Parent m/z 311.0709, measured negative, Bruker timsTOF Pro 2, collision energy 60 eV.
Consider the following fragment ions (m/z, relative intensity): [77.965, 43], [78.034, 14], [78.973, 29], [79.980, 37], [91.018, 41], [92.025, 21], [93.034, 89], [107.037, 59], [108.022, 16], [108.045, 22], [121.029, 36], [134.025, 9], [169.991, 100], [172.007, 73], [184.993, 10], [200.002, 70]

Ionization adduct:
[M-H]-
Which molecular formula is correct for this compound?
C13H16N2O5S
Translate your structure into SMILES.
CC1NC(=O)CCC1NS(=O)(=O)c1ccc2c(c1)OCO2
